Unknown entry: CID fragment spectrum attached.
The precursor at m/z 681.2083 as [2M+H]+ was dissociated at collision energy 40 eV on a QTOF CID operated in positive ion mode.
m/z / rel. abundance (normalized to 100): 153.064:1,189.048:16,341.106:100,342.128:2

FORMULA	C17H16N4O2S
GROUPS	amide, pyridine, thiazole
SMILES	c1sc(C(C)NC(=O)c2cc(C)nc(O)c2)nc1-c1cccnc1
